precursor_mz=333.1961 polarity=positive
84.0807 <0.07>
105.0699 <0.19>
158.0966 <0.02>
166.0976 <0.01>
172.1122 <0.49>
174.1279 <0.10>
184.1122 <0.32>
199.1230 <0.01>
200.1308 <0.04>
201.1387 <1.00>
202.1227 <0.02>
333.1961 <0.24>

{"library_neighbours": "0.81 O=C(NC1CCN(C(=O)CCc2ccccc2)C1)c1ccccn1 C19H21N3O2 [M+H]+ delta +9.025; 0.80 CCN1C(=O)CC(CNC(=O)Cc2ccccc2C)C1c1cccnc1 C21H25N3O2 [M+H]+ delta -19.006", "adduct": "[M+H]+", "formula": "C22H24N2O", "rdbe": "12", "smiles": "CCn1cc2c3c(cccc31)CN(C(=O)Cc1ccccc1C)CC2", "name": "1-(1-ETHYL-1,3,4,6-TETRAHYDRO-5H-AZEPINO[5,4,3-CD]INDOL-5-YL)-2-(2-METHYLPHENYL)-1-ETHANONE", "instrument": "Orbitrap ID-X", "collision_energy": "30% (normalized)"}
